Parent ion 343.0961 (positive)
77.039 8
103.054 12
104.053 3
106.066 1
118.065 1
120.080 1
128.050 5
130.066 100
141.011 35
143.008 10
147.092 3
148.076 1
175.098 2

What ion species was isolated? [M+H]+
Which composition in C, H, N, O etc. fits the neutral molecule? C17H15ClN4O2
Interpreted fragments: 141.011 C7H6ClO+; 77.039 C6H5+
2D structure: O=C(Cc1ccc(O)cc1Cl)NCc1cn(-c2ccccc2)nn1
Instrument: Bruker timsTOF Pro 2
Energy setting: 40 eV
Collision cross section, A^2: 182.4
